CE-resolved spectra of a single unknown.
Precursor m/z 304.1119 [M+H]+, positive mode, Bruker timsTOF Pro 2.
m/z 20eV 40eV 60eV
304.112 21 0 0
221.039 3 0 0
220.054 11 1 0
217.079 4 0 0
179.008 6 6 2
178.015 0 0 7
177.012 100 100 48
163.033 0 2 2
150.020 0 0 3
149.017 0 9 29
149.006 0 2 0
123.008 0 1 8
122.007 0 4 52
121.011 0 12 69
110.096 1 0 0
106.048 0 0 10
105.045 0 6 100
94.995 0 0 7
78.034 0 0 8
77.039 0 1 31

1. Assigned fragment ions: 220.054 C10H10N3OS+, 177.012 C8H5N2OS+, 149.017 C7H5N2S+, 122.007 C6H4NS+, 77.039 C6H5+
2. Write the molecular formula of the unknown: C15H17N3O2S
3. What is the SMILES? O=C(c1ccc(-c2cc[nH]n2)s1)N1CCOCC2(CC2)C1
